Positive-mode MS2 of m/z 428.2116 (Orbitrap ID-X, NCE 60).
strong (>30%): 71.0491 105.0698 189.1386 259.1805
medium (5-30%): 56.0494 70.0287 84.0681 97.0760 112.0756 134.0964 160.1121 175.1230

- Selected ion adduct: [M+H]+
- The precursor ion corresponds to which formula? C22H30N5O2S+
- Note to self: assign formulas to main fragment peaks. 259.1805 C16H23N2O+, 189.1386 C12H17N2+, 175.1230 C11H15N2+, 160.1121 C11H14N+, 134.0964 C9H12N+, 105.0698 C8H9+, 84.0681 C4H8N2+, 71.0491 C4H7O+
- m/z 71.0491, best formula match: C4H7O+
- What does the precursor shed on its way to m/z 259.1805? C6H7N3OS
- Composition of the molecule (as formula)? C22H29N5O2S
- how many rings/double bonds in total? 11
- Groups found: amide; tertiary amine; thioether; benzene ring; piperazine
- SMILES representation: c1ccccc1CCN1CCN(C(=O)CCCSc2ccc(NC(C)=O)nn2)CC1
